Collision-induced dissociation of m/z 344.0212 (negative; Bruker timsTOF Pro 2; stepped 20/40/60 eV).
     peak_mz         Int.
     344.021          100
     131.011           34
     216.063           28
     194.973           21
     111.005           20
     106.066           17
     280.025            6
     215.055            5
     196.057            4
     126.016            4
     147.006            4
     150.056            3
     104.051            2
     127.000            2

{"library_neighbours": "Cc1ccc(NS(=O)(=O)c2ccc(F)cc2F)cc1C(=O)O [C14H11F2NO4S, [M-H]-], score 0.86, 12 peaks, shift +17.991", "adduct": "[M-H]-", "formula": "C14H10F3NO4S", "groups": "carboxylic acid, aniline nitrogen, sulfonamide, benzene ring, aryl fluoride", "smiles": "Cc1ccc(NS(=O)(=O)c2cc(F)c(F)cc2F)cc1C(=O)O"}
